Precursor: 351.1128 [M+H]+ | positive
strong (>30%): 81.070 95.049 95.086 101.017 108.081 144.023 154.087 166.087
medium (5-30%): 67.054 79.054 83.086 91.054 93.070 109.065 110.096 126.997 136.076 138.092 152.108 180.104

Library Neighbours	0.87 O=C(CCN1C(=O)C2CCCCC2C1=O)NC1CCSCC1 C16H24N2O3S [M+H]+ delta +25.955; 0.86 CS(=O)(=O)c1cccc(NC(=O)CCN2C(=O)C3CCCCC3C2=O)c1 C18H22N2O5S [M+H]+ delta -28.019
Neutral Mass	350.1049
Formula	C15H18N4O4S
Groups	amide, imide, thiazole
Smiles	NC(=O)c1cnc(NC(=O)CCN2C(=O)C3CCCCC3C2=O)s1
Name	2-[3-(1,3-dioxo-octahydro-1H-isoindol-2-yl)propanamido]-1,3-thiazole-5-carboxamide
Instrument	Bruker timsTOF Pro 2
Collision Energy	60 eV
Ccs	183.0
